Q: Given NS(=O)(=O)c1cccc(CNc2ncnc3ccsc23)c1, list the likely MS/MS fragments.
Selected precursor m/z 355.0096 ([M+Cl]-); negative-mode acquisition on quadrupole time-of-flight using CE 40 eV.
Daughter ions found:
Dominant, > 30 % | 319.0322
Intermediate, 5–30 % | 183.0229, 255.0702, 150.0138, 135.0026, 79.9811
Minor, ≤ 5 % | 156.0130, 119.0624, 290.0054, 149.0067
